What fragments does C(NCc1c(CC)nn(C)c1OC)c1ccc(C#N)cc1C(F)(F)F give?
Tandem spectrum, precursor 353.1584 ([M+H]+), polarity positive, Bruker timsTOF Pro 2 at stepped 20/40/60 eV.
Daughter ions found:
strong (>30%): 138.0795 153.1032 353.1591
medium (5-30%): 80.0500 84.0447 109.0767 126.0798 134.0412 137.0718 141.1028 184.0375 193.0577
weak (<5%): 81.0576 94.0655 98.0608 110.0612 111.0558 113.0721 123.0557 125.0717
Collision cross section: 180.9
